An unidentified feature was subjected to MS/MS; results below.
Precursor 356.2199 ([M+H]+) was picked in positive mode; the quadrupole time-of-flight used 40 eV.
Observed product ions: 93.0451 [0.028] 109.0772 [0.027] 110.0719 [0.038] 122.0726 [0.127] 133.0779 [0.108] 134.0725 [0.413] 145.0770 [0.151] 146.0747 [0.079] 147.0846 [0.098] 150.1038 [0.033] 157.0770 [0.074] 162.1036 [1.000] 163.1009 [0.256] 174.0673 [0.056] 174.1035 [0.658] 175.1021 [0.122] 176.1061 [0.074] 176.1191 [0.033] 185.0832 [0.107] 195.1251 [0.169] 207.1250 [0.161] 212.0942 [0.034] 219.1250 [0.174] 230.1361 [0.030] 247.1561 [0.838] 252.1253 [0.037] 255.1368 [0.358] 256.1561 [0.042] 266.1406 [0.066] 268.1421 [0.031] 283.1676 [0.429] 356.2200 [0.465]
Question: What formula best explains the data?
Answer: C18H25N7O
Question: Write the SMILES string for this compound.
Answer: Cc1cnc(NC2CCN(c3nc(C(=O)N(C)C)nc(C)c3C)C2)nc1
Question: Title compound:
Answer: N,N,4,5-tetramethyl-6-[(3R)-3-[(5-methylpyrimidin-2-yl)amino]pyrrolidin-1-yl]pyrimidine-2-carboxamide
